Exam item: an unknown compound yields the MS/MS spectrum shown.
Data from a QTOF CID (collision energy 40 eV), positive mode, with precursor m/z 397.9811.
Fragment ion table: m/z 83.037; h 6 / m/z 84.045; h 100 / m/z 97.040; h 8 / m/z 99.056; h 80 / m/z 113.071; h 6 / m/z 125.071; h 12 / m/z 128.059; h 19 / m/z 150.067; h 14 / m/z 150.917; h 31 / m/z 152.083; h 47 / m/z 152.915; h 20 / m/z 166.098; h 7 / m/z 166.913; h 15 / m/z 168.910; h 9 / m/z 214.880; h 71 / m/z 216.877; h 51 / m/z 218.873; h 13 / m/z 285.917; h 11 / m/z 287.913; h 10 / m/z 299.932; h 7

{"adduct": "[M+H]+", "fragments": "214.880 C4HCl2O2S2+, 99.056 C4H7N2O+, 84.045 C4H6NO+", "formula": "C12H13Cl2N3O4S2", "smiles": "CCc1nnc(C2CN(S(=O)(=O)c3cc(Cl)sc3Cl)CCO2)o1"}
